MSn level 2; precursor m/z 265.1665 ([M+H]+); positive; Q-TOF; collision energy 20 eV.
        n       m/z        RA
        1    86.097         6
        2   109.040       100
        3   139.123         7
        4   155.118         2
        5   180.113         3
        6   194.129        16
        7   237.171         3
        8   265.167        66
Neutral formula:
C13H20N4O2
Elemental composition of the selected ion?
C13H21N4O2+
Interpreted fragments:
237.171 C12H21N4O+, 194.129 C10H16N3O+, 139.123 C8H15N2+, 109.040 C5H5N2O+, 86.097 C5H12N+
How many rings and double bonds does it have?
6
2D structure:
CC1C(C)N(C(=O)c2ccn(C)n2)C(C)C(=O)N1C
